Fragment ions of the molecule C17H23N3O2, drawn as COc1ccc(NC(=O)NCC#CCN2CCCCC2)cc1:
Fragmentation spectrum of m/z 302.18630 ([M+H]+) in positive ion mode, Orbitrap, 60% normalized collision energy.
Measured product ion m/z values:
- short, below 5%: 70.06498 [C4H8N+] / 86.09625 [C5H12N+] / 123.06767 [C7H9NO+] / 124.07553 [C7H10NO+] / 131.07274 / 136.11193 [C9H14N+] / 159.06774
- medium, 5-30%: 41.03860 [C3H5+] / 84.08059 [C5H10N+] / 98.09624 [C6H12N+] / 122.05985 [C7H8NO+] / 143.07276 / 154.12247 / 217.09726 [C12H13N2O2+]
- tall, above 30% of base peak: 68.04931 [C4H6N+]
